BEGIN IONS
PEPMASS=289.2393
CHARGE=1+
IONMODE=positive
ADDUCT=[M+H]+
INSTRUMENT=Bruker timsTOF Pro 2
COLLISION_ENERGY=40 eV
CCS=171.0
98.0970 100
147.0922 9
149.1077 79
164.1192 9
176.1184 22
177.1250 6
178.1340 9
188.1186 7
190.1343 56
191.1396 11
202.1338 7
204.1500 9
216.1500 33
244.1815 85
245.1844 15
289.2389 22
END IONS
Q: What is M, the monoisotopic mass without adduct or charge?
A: 288.2314
Q: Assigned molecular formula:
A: C17H28N4
Q: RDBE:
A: 6
Q: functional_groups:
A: tertiary amine; pyrimidine
Q: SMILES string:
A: C1CCc2nc(C)nc(N3CCCC(N(C)C)CC3)c2C1
